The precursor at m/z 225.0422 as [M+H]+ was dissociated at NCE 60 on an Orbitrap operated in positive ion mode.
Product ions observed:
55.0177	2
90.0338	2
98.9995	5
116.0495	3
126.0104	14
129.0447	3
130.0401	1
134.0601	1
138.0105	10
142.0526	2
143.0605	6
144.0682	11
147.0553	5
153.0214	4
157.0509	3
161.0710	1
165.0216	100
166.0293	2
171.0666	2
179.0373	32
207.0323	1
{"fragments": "179.0373 C9H8ClN2+, 165.0216 C8H6ClN2+, 144.0682 C9H8N2+", "formula": "C10H9ClN2O2", "groups": "carboxylic acid; benzene ring; imidazole; aryl chloride", "smiles": "n1c(CCC(=O)O)[nH]c2cccc(Cl)c12"}
